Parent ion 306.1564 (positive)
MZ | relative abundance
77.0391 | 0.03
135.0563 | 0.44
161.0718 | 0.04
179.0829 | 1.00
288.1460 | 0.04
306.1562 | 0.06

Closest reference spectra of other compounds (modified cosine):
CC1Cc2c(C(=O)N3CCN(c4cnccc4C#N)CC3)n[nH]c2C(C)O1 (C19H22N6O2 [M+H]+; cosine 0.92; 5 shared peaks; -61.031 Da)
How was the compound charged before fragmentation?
[M+H]+
Candidate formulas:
C14H19N5O3 (+1.1 ppm), C9H19F4N5O2 (+5.4 ppm), C12H18F3N5O (+9.1 ppm); 19 CHNOPSFCl formulas within 10 ppm
Provide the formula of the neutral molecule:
C14H19N5O3
Key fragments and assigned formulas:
288.1460 C14H18N5O2+, 179.0829 C9H11N2O2+, 161.0718 C9H9N2O+, 135.0563 C7H7N2O+
SMILES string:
Cc1noc(CN(C)C(=O)c2n[nH]c3c2CC(C)OC3C)n1
Instrument:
Bruker timsTOF Pro 2
Collision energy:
stepped 20/40/60 eV
Collision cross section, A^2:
173.5
